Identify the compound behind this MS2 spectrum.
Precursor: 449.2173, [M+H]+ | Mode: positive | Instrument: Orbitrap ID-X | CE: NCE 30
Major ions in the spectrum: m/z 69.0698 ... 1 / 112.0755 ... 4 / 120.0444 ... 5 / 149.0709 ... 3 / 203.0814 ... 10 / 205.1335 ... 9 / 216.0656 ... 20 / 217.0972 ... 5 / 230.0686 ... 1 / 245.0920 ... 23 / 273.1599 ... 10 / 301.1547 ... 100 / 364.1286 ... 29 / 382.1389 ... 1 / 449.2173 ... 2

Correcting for [M+H]+, the parent compound comes out at 449.2173 - 1.0073 = 448.2100 Da.
84 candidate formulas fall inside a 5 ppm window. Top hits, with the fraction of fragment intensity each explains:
C19H29N8O3P 0.0 ppm, 99%
C20H29ClN8O2 -0.4 ppm, 99%
C23H30F2N4OS -1.8 ppm, 88%
C25H28N4O4 -2.3 ppm, 99%
Tie-break: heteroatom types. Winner C25H28N4O4 (-2.3 ppm, RDBE 14); runner-up C19H29N8O3P needs more element kinds.
Fragments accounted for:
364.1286 C20H18N3O4+, loss of piperidine (C5H11N)
273.1599 C16H21N2O2+, loss of C9H8N2O2
245.0920 C13H13N2O3+, loss of C12H16N2O
216.0656 C12H10NO3+, loss of C13H19N3O
203.0814 C11H11N2O2+, loss of C14H18N2O2
Fragment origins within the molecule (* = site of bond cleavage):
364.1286 *C(=O)c1ccc(NC(=O)CCCc2nc(-c3ccccc3OC)no2)cc1
273.1599 *CCCC(=O)Nc1ccc(C(=O)N2CCCCC2)cc1
245.0920 *C(=O)CCCc1nc(-c2ccccc2OC)no1
203.0814 *CCc1nc(-c2ccccc2OC)no1
What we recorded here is 4-[3-(2-methoxyphenyl)-1,2,4-oxadiazol-5-yl]-N-[4-(piperidin-1-ylcarbonyl)phenyl]butanamide, with formula C25H28N4O4 and SMILES COc1ccccc1-c1noc(CCCC(=O)Nc2ccc(C(=O)N3CCCCC3)cc2)n1.
